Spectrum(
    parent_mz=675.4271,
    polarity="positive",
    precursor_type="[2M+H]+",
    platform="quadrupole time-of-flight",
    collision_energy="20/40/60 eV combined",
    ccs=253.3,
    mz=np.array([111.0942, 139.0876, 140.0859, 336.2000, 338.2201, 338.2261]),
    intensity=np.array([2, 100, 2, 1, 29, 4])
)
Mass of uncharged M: 337.2114. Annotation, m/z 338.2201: C16H28N5O3+. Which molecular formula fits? C16H27N5O3. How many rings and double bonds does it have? 6. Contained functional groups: methoxy, tertiary amine, urea, piperidine, pyrazole. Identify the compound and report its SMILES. COCCN1C(=O)NC2CN(Cc3c(C)nn(C)c3OC)CCC21.
